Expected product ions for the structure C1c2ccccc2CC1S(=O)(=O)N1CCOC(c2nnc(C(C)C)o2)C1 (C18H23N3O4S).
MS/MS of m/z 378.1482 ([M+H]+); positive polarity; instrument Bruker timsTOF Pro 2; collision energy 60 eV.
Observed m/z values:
m/z: 86.061; 91.055; 113.072; 115.055; 117.070; 139.087
rel_int: 5; 35; 4; 83; 100; 3
annotation: C4H8NO+; C7H7+; C5H9N2O+; C9H7+; C9H9+; C7H11N2O+
CCS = 184.6
